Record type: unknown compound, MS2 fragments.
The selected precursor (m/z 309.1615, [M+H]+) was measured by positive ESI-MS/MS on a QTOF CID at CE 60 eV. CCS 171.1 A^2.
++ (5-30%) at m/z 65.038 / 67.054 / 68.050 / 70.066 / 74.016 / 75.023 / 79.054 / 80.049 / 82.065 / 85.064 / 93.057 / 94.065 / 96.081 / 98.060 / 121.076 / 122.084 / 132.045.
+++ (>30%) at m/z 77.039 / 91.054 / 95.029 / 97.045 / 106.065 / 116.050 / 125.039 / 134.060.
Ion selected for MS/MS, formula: C16H22FN2O3+. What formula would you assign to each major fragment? 97.045 C6H6F+; 95.029 C6H4F+; 77.039 C6H5+. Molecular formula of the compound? C16H21FN2O3. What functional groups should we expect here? amide; secondary amine; benzene ring; aryl fluoride. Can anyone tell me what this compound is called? 2-(2-fluorophenoxy)-1-{3-[(oxan-4-yl)amino]azetidin-1-yl}ethan-1-one. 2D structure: C1(NC2CCOCC2)CN(C(=O)COc2ccccc2F)C1.
